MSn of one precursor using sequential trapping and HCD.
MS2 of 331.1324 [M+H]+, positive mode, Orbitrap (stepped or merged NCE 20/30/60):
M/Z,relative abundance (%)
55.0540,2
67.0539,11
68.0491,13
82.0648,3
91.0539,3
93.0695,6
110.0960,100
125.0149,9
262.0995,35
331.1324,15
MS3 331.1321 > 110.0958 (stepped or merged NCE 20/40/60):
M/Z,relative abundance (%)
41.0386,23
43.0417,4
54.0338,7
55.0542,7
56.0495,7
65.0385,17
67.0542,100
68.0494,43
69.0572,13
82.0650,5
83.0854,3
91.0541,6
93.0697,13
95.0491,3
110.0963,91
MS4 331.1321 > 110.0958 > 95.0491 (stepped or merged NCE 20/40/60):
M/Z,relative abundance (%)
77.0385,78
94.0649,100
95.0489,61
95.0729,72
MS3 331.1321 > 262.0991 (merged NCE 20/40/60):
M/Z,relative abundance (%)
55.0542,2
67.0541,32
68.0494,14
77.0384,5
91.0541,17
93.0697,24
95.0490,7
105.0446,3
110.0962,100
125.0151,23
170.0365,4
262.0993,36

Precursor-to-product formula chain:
C17H20ClN4O+ -(C10H8ClN3O)-> C7H12N+
C17H20ClN4O+ -(C2H3N3)-> C15H17ClNO+
formula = C17H19ClN4O
smiles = O=C(Cc1ccc(Cl)cc1)N1C2CCC1CC(n1ccnn1)C2
